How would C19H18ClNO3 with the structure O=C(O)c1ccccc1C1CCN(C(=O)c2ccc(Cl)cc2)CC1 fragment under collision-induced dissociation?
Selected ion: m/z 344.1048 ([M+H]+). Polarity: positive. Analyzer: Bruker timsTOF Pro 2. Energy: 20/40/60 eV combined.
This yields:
mz|Intensity|ion
138.995|1.000|C7H4ClO+
111.000|0.428|C6H4Cl+
344.106|0.348|C19H19ClNO3+
143.086|0.052|C11H11+
188.108|0.045|C12H14NO+
75.023|0.045|C6H3+
117.071|0.029|C9H9+
128.063|0.024|C10H8+
CCS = 182.1
